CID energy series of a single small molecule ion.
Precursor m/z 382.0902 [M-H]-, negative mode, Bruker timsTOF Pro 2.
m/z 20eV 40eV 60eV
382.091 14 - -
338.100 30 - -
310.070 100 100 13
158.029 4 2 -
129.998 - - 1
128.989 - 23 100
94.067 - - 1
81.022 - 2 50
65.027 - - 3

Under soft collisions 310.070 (C13H16N3O2S2-) leads; under hard collisions 128.989 (C4H3NO2S-) leads.
Fragments	338.100 C15H20N3O2S2-; 310.070 C13H16N3O2S2-; 128.989 C4H3NO2S-; 81.022 C4H3NO-
Formula	C16H21N3O4S2
Smiles	CCn1cc(S(=O)(=O)N2CCN(Cc3cccs3)CC2)cc1C(=O)O
